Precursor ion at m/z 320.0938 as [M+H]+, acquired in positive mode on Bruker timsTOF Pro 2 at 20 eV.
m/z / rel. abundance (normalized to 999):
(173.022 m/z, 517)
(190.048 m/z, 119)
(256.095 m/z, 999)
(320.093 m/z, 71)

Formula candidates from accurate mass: C14H16F3NO2S (+3.6 ppm), C12H19ClN3O3P (+4.0 ppm), C8H18FN3O7S (+4.9 ppm), C17H13N5S (-8.3 ppm); 59 CHNOPSFCl formulas within 10 ppm
So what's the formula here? C14H16F3NO2S
Moieties: amide; benzene ring; trifluoromethyl
Top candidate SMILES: CS(=O)C1(CNC(=O)c2cccc(C(F)(F)F)c2)CCC1
